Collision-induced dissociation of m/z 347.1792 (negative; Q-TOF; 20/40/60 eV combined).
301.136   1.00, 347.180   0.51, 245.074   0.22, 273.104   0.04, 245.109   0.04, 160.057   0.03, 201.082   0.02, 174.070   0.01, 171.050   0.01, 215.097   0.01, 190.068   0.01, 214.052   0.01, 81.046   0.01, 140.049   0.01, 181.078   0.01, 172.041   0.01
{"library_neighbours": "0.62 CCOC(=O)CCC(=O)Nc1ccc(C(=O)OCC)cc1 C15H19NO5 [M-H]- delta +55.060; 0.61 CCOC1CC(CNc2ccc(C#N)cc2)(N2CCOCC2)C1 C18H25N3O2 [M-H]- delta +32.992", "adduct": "[M-H]-", "candidate_formulas": "C18H30ClFO3 (-0.8 ppm), C11H27ClF2N6O2 (+3.6 ppm), C27H24 (-3.8 ppm), C19H25FN2O3 (+4.5 ppm), C16H26F6O (-6.6 ppm); 42 CHNOPSFCl formulas within 10 ppm", "formula": "C19H25FN2O3", "smiles": "CCOC(=O)c1ccc(F)c(C)c1NC(=O)C1CCN(C2CC2)CC1", "name": "ethyl 2-(1-cyclopropylpiperidine-4-amido)-4-fluoro-3-methylbenzoate"}
